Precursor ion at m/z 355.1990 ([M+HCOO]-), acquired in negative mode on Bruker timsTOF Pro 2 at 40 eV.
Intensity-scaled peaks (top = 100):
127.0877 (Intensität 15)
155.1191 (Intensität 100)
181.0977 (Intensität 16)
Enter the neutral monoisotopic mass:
310.2005
What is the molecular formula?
C15H26N4O3
Fragment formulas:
181.0977 C9H13N2O2-; 155.1191 C8H15N2O-; 127.0877 C6H11N2O-
Give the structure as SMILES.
N(C(=O)CNC(=O)NCCNC(=O)C1CC1)C1CCCCC1
